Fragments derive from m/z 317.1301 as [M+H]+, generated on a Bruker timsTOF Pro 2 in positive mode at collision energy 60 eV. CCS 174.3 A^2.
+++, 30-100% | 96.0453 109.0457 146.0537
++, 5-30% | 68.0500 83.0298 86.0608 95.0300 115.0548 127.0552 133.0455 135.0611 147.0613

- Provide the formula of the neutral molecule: C17H17FN2O3
- Which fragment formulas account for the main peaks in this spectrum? 147.0613 C10H8F+; 146.0537 C10H7F+; 109.0457 C7H6F+; 95.0300 C6H4F+; 86.0608 C4H8NO+
- Can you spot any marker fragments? 109.0457 = fluorobenzyl
- Please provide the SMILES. C1(c2ccc(F)cc2)CC(O)CN1C(=O)COc1cccnc1
